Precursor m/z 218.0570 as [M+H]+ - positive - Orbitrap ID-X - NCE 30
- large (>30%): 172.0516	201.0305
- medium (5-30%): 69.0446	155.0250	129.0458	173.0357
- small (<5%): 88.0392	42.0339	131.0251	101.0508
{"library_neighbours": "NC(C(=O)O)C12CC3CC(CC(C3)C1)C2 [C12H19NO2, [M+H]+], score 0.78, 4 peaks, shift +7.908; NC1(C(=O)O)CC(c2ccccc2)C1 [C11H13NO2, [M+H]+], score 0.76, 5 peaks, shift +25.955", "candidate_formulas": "C4H13Cl2N5O (0.0 ppm), C7H8FN3O4 (-0.7 ppm), C8H12NO4P (-3.1 ppm); 7 CHNOPSFCl formulas within 5 ppm", "formula": "C7H8FN3O4", "precursor_ion": "C7H9FN3O4+", "fragments": "201.0305 C7H6FN2O4+; 172.0516 C6H7FN3O2+; 155.0250 C6H4FN2O2+; 129.0458 C5H6FN2O+; 69.0446 C3H5N2+", "class": "Amino acids, peptides, and analogues", "smiles": "C(=O)(O)C(N)Cn1cc(F)c(=O)[nH]c1=O", "name": "(S)-(-)-5-fluorowillardiine"}
